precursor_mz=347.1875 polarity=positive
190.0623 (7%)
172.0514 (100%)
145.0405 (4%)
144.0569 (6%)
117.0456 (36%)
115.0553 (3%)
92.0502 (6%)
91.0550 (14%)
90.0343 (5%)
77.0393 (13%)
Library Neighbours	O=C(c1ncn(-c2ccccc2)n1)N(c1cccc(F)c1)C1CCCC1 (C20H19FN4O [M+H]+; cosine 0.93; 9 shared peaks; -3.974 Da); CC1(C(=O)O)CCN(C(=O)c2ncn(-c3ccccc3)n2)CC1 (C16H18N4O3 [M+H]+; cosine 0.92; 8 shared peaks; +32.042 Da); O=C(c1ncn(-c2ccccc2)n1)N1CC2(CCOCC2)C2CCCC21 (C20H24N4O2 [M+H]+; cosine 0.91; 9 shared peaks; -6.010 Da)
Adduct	[M+H]+
Neutral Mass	346.1794
Candidate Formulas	C10H25ClF2N8O (-1.6 ppm), C21H22N4O (+2.5 ppm), C17H30O5S (-3.4 ppm), C18H26N4OS (-7.2 ppm); 43 CHNOPSFCl formulas within 10 ppm
Formula	C21H22N4O
Precursor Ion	C21H23N4O+
Groups	amide, benzene ring, piperidine
Smiles	O=C(c1ncn(-c2ccccc2)n1)N1CCC(Cc2ccccc2)CC1
Instrument	Bruker timsTOF Pro 2
Collision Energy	60 eV
Ccs	190.0
